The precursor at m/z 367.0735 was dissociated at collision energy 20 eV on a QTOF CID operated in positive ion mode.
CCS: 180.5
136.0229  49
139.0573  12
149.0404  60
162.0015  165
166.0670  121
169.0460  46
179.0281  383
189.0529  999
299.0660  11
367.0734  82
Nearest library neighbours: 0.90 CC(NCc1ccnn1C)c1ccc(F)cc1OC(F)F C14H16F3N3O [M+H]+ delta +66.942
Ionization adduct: [M+H]+
Possible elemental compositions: C13H19ClN2O6S (+2.7 ppm), C17H13F3N2O2S (+3.4 ppm), C13H13F3N2O7 (-3.4 ppm); 161 CHNOPSFCl formulas within 10 ppm
Candidate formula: C17H13F3N2O2S
Note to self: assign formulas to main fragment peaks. 189.0529 C9H8F3O+; 169.0460 C9H7F2O+
Resolved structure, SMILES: CC(NC(=O)c1ccc2ncsc2c1)c1ccc(F)cc1OC(F)F
